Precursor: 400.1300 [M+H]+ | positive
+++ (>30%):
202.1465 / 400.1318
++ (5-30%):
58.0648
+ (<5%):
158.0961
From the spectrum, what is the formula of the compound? C18H20F3N3O2S
Best-matching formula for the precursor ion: C18H21F3N3O2S+
Give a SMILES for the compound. Cc1ccc2c(c1)C1CN(C)CCC1N2S(=O)(=O)c1c[nH]c(C(F)(F)F)c1
MS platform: Orbitrap ID-X
Energy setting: NCE 20
